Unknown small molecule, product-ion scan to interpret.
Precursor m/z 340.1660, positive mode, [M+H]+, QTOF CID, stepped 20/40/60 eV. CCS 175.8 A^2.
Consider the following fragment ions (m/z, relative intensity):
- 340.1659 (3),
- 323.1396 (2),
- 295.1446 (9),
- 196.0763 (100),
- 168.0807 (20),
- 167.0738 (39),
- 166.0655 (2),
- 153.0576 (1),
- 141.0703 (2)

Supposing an [M+H]+ ion, M works out to 340.1660 - 1.0073 = 339.1587 Da.
Entry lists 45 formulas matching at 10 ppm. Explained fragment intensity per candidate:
C10H23FN7O3P +0.9 ppm, 99%
C19H21N3O3 +1.3 ppm, 100%
C11H25N5O5S +3.2 ppm, 99%
C12H18FN9O2 +5.8 ppm, 99%
C17H18FN7 -6.0 ppm, 94%
Parsimony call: C19H21N3O3 (+1.3 ppm, RDBE 11) beats C11H25N5O5S, which covers the fragments equally but needs more heteroatom kinds.
Interpretation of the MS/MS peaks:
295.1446 C18H19N2O2+, loss of formamide (or NH3 + CO) (CH3NO)
196.0763 C13H10NO+, loss of C6H12N2O2
168.0807 C12H10N+, loss of C7H12N2O3
167.0738 C12H9N+, loss of C7H13N2O3
The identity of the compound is COC1CC(C(N)=O)N(C(=O)c2cccc(-c3ccccn3)c2C)C1, formula C19H21N3O3.
